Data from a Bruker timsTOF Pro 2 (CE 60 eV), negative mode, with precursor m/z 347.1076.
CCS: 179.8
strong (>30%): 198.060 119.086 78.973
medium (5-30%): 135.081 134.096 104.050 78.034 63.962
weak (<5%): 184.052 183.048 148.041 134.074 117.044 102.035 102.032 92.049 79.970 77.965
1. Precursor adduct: [M-H]-
2. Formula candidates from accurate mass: C17H20N2O4S (+1.4 ppm), C18H16N6S (-2.4 ppm), C11H23Cl2FN4O3 (+5.0 ppm), C17H23ClF2OS (+6.5 ppm); 92 CHNOPSFCl formulas within 10 ppm
3. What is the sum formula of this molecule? C17H20N2O4S
4. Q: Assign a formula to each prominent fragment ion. 198.060 C9H12NO2S-; 119.086 C9H11-; 78.973 HNO2S-
5. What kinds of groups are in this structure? carboxylic acid, sulfonamide, benzene ring, pyridine
6. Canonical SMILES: Cc1cc(C)c(S(=O)(=O)NC(Cc2ccncc2)C(=O)O)c(C)c1
